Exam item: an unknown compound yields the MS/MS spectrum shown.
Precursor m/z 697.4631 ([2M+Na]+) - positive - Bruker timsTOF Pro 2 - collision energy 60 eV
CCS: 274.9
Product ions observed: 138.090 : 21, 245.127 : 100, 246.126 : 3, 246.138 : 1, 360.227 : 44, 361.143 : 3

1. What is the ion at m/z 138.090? C8H12NO+
2. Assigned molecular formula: C18H31N3O3
3. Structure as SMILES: O=C(C1CCCCC1)N1CCC(NC(=O)N2CCCC2CCO)C1
4. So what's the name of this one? N-(1-cyclohexanecarbonylpyrrolidin-3-yl)-2-(2-hydroxyethyl)pyrrolidine-1-carboxamide
